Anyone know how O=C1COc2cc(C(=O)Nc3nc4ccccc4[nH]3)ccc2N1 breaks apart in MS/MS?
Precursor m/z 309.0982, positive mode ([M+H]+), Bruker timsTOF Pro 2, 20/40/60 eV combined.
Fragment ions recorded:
30-100%: 176.0355. 5-30%: 309.0993; 148.0402; 134.0722; 106.0295; 92.0506. 0-5%: 120.0452.
CCS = 176.0
